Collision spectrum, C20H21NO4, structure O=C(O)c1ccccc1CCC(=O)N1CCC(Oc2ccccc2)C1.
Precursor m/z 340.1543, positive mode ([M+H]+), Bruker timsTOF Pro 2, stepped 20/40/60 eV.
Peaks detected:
77.0392 70
91.0549 70
103.0549 298
119.0497 89
131.0496 420
159.0449 75
160.0763 238
164.1077 157
190.0872 53
294.1502 127
322.1447 999
340.1550 54
Ion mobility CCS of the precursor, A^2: 258.2
